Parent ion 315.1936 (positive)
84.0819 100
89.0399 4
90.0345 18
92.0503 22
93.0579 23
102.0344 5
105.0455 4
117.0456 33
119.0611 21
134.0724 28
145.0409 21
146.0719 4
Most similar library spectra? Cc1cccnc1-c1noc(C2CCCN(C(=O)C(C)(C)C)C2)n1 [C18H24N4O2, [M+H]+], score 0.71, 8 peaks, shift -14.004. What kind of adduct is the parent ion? [M+H]+. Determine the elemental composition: C16H22N6O. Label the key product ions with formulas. 102.0344 C7H4N+; 93.0579 C6H7N+; 92.0503 C6H6N+; 90.0345 C6H4N+; 84.0819 C5H10N+. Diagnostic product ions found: 84.0819 = tetrahydropyridinium (piperidine type). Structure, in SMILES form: CC(C)n1nnnc1-c1cccc(NC(=O)C2CCCNC2)c1. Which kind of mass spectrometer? Bruker timsTOF Pro 2. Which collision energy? 60 eV. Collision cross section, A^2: 186.5.
